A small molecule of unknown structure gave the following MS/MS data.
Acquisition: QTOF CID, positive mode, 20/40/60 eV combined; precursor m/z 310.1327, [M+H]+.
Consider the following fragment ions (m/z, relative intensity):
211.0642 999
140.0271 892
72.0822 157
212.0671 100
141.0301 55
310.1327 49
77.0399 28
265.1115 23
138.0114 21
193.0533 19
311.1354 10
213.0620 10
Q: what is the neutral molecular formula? C15H20ClN3O2. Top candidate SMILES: CC(C)C(N)C(=O)NC1CCN(c2ccccc2Cl)C1=O.
